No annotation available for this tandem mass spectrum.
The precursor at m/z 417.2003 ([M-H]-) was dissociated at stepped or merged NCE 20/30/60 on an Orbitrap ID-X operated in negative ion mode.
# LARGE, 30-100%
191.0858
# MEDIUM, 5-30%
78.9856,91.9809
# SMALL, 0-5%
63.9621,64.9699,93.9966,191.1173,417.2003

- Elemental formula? C18H34N4O3S2
- Structural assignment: CS(=O)(=O)NCC1CCCCN1C(=O)NCC1(N2CCSCC2)CCCC1
